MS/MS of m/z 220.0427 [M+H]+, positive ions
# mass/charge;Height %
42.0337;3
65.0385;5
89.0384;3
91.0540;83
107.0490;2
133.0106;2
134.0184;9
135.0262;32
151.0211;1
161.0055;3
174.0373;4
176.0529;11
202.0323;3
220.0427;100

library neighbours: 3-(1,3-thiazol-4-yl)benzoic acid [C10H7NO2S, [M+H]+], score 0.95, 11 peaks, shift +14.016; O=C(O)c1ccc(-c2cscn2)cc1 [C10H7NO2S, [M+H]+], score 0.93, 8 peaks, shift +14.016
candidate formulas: C11H9NO2S (+0.1 ppm), C5H8F3NO5 (-0.2 ppm), C6H10ClN5S (+4.0 ppm); 5 CHNOPSFCl formulas within 5 ppm
formula: C11H9NO2S
smiles: Cc1nc(-c2ccc(C(=O)O)cc2)cs1
instrument: Orbitrap ID-X, MSn scans merged into one pseudo-MS2
collision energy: stepped or merged NCE 20/40/45/60
